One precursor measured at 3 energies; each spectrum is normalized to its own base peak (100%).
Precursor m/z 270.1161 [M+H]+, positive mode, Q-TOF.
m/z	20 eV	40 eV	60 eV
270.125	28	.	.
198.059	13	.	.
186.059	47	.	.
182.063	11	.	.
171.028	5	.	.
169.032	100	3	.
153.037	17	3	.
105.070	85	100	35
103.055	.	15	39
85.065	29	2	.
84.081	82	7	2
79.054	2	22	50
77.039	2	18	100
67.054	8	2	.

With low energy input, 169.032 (C8H9O2S+) is the prominent product ion; with high energy input, 77.039 (C6H5+) is.
Question: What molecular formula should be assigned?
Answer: C13H19NO3S
Question: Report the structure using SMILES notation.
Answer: Cc1ccc(S(=O)(=O)NCC2CCCO2)cc1C
